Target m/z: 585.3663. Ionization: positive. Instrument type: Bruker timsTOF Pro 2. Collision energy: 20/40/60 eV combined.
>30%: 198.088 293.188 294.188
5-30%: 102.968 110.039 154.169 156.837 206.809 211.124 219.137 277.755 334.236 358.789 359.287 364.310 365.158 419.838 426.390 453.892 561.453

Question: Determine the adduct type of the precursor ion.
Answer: [2M+H]+
Question: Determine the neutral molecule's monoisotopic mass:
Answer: 292.1787
Question: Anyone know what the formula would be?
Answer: C16H24N2O3
Question: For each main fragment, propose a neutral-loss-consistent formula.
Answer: 211.124 C14H15N2+
Question: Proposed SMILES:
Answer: C(CN(C)C(=O)C1CC(OC)CN1)c1ccccc1OC
